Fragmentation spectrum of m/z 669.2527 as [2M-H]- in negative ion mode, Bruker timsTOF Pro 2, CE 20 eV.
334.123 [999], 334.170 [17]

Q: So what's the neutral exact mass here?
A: 335.1304
Q: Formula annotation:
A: C16H21N3O3S
